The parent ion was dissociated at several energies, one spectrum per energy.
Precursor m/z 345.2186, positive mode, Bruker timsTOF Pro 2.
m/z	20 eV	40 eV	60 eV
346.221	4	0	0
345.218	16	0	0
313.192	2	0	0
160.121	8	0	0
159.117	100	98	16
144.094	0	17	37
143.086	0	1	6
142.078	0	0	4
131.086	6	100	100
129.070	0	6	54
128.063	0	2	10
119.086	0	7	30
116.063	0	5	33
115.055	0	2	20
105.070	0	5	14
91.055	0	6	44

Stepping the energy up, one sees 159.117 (C12H15+) lose its lead to 131.086 (C10H11+).
adduct: [M+H]+
formula: C20H28N2O3
smiles: COC(=O)N1CCCN(C(=O)C2(c3cc(C)cc(C)c3)CCC2)CC1
name: methyl 4-[1-(3,5-dimethylphenyl)cyclobutanecarbonyl]-1,4-diazepane-1-carboxylate
